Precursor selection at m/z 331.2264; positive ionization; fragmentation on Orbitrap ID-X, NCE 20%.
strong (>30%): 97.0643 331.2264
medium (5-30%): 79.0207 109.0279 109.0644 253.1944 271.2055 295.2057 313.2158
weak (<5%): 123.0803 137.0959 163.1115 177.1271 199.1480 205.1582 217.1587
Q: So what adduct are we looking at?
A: [M+H]+
Q: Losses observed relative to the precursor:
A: H2O (water) to 313.2158; H4O2 (two waters) to 295.2057
Q: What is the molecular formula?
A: C21H30O3
Q: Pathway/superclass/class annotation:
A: Terpenoids > Steroids
Q: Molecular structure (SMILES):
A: CC(=O)C1(O)CCC2C3CCC4=CC(=O)CCC4(C)C3CCC21C
Q: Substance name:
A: hydroxyprogesterone
Q: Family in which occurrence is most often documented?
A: Hominidae
